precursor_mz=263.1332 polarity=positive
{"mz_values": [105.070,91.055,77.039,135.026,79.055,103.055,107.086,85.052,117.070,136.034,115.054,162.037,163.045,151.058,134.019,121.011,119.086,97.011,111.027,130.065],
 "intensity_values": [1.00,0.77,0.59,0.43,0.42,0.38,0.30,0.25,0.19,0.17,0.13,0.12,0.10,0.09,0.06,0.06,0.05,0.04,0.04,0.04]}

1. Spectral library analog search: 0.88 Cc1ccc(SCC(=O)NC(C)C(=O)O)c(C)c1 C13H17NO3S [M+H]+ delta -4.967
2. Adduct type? [M+H]+
3. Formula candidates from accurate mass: C7H17F3N4O3 (+2.5 ppm), C13H18N4S (+2.7 ppm), C11H20FN2O2P (+4.9 ppm), C15H16F2N2 (-8.5 ppm), C15H19ClN2 (+8.6 ppm); 13 CHNOPSFCl formulas within 10 ppm
4. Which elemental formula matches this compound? C13H18N4S
5. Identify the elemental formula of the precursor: C13H19N4S+
6. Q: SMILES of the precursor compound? CCCn1nnnc1CSc1cc(C)ccc1C
7. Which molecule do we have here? 5-{[(2,5-dimethylphenyl)sulfanyl]methyl}-1-propyl-1H-1,2,3,4-tetrazole
8. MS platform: Bruker timsTOF Pro 2
9. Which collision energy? 60 eV
10. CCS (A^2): 157.4
